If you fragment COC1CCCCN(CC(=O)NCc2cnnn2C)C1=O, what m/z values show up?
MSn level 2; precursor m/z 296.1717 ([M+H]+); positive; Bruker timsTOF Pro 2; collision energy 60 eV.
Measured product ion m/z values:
**Major [>30%]** 96.081 [C6H10N+] 98.097 [C6H12N+]
**Moderate [5-30%]** 68.050 [C4H6N+] 70.066 [C4H8N+] 77.039 [C6H5+] 79.055 [C6H7+] 80.050 [C5H6N+] 81.058 [C5H7N+] 82.066 [C5H8N+] 84.056 [C3H6N3+] 94.066 [C6H8N+] 95.061 [C5H7N2+] 97.064 [C6H9O+] 128.107 [C7H14NO+] 139.062 [C5H7N4O+]
**Minor [<5%]** 124.076 [C7H10NO+]
